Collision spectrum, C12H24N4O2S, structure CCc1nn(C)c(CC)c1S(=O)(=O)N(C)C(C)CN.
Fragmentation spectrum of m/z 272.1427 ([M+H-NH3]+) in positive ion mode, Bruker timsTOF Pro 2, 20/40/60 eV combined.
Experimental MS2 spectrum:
{"ms2": [[70.065,16],[80.049,5],[109.076,9],[137.107,7],[155.064,5],[201.070,100],[203.064,4],[272.143,24]]}
